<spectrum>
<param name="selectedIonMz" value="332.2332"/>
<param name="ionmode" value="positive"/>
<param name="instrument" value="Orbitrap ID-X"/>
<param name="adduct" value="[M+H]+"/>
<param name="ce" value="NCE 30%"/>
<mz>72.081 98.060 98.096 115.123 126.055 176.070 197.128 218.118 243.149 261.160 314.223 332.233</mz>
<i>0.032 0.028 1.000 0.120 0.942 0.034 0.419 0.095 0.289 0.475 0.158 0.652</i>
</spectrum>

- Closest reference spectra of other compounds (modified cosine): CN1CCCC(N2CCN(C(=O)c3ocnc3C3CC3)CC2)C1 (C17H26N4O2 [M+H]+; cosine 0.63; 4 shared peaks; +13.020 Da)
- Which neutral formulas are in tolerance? C19H29N3O2 (-0.2 ppm), C9H27F2N9O2 (+1.0 ppm), C14H30ClN7 (+2.4 ppm); 7 CHNOPSFCl formulas within 5 ppm
- Assigned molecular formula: C19H29N3O2
- Give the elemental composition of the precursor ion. C19H30N3O2+
- Major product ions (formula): 261.160 C15H21N2O2+, 126.055 C6H8NO2+, 98.096 C6H12N+
- What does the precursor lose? C4H9N (pyrrolidine) to 261.160
- Any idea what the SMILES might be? N(CCN1CCCC1)C(=O)CCC(=O)Nc1ccc(C(C)C)cc1
